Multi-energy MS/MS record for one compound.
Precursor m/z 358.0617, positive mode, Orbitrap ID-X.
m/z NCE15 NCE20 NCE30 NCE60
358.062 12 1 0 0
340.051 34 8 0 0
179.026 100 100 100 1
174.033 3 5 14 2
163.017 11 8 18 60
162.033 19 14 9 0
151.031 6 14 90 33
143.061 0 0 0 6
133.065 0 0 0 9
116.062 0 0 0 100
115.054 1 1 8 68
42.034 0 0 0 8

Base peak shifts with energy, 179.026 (C10H8ClO+) first, then 116.062 (C9H8+) at the top of the ramp.
Adduct: [M+H]+
Fragments: 340.051 C14H15ClN3O3S+, 179.026 C10H8ClO+, 174.033 C5H8N3O2S+, 162.033 C4H8N3O2S+, 151.031 C9H8Cl+, 116.062 C9H8+, 115.054 C9H7+
Formula: C14H16ClN3O4S
Smiles: Cn1cnc(S(=O)(=O)NCC(Cc2ccccc2Cl)C(=O)O)c1
